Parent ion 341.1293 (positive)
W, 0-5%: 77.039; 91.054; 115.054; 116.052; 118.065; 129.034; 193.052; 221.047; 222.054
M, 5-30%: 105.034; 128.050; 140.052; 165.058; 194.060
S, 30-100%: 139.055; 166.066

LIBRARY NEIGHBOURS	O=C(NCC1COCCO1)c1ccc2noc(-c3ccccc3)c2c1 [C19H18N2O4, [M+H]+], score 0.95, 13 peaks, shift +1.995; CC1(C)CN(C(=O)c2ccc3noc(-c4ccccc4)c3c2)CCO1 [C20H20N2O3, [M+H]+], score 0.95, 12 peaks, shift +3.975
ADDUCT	[M+H]+
FORMULA	C22H16N2O2
GROUPS	amide; benzene ring
NAME	5-(2,3-dihydro-1H-indole-1-carbonyl)-3-phenyl-2,1-benzoxazole
SMILES	O=C(c1ccc2noc(-c3ccccc3)c2c1)N1CCc2ccccc21
INSTRUMENT	Bruker timsTOF Pro 2
COLLISION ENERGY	60 eV
CCS	184.2
